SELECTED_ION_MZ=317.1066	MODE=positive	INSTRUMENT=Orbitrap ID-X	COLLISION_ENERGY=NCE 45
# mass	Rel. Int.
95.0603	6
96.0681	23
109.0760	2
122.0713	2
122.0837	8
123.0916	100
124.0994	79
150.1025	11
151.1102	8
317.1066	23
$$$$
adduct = [M+H]+
formula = C15H16N4O2S
smiles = CCn1cnc2c1CN(S(=O)(=O)c1ccc(C#N)cc1)CC2
name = 4-({3-ETHYL-3H,4H,5H,6H,7H-IMIDAZO[4,5-C]PYRIDIN-5-YL}SULFONYL)BENZONITRILE
